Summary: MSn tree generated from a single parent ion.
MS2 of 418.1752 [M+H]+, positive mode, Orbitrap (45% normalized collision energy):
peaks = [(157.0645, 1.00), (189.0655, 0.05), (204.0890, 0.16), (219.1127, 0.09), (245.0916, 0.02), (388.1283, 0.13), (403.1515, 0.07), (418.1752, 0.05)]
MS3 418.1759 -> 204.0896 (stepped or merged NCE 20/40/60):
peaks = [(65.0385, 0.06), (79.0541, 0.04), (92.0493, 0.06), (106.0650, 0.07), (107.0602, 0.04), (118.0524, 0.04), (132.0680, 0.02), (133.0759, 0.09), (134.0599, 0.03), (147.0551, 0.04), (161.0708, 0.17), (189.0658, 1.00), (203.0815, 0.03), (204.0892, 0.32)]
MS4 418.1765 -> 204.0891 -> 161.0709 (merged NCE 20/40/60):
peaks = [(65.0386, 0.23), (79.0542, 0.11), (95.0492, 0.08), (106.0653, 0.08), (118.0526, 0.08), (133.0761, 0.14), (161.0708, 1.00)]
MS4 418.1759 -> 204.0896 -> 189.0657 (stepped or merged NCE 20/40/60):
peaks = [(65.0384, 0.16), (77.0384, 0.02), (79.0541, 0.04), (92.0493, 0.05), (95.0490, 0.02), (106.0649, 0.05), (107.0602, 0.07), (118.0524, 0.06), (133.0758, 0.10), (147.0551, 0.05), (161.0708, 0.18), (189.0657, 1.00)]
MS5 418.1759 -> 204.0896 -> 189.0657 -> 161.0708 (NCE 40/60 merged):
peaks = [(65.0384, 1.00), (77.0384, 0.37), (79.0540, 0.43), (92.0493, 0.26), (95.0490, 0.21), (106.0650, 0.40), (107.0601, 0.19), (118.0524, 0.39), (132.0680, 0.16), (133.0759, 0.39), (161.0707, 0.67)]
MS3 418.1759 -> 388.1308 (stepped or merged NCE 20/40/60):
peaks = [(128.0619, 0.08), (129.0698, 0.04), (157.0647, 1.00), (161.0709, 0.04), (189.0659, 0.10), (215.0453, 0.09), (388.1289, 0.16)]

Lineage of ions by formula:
C24H24N3O4+ -(C13H12NO2)-> C11H12N2O2+ -(C2H3O)-> C9H9N2O+
C24H24N3O4+ -(C13H12NO2)-> C11H12N2O2+ -(CH3)-> C10H9N2O2+ -(CO)-> C9H9N2O+
C24H24N3O4+ -(C2H6)-> C22H18N3O4+
1. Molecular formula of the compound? C24H23N3O4
2. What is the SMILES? COc1ccc(OC)cc1-c1cc(C(=O)NCc2ccc(-c3ccoc3)cc2)n(C)n1
